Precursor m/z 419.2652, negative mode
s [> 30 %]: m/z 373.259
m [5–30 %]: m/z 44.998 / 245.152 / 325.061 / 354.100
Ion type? [M+HCOO]-. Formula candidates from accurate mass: C16H35ClN8 (-0.9 ppm), C14H31FN10O (+1.0 ppm), C21H34N4O2 (-3.2 ppm), C17H30N10 (+4.0 ppm); 11 CHNOPSFCl formulas within 5 ppm. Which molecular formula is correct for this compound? C21H34N4O2. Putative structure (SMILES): CCCCC1CCC(c2nc(C#N)c(NCCCN3CCOCC3)o2)CC1. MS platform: Orbitrap ID-X. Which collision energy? NCE 20.
